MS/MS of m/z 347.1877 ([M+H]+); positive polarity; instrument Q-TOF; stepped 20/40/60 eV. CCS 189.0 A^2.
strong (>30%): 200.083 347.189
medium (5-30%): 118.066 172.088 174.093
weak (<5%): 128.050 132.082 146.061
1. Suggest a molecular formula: C21H22N4O
2. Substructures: amide; benzene ring
3. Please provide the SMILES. CC1CCN(C(=O)Cc2nnc(-c3ccccc3)n2C)c2ccccc21
